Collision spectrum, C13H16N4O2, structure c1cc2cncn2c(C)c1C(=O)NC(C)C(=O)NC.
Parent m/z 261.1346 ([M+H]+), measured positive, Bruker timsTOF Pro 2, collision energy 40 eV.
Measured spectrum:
	77.039|2
	104.050|13
	131.061|53 = C8H7N2+
	132.045|5
	133.053|2
	159.056|100 = C9H7N2O+
	202.098|4 = C11H12N3O+
Ion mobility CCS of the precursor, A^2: 166.7
